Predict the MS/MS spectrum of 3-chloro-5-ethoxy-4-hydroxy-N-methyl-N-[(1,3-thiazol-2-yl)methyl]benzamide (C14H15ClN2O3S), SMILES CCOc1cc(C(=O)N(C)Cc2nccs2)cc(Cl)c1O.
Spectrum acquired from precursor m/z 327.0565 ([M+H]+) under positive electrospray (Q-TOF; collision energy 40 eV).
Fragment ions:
MEDIUM (5-30%):
86.0058, 107.0130, 142.9899
LARGE (above 30% of base peak):
170.9849, 199.0164
Ion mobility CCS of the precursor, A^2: 177.5
